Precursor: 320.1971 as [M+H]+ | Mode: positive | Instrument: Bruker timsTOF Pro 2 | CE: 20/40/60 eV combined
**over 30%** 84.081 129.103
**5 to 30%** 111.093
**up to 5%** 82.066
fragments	129.103 C6H13N2O+, 111.093 C6H11N2+, 84.081 C5H10N+
formula	C17H25N3O3
smiles	C1CNC(=O)C(NC(=O)NC(C)COc2cccc(C)c2)C1C
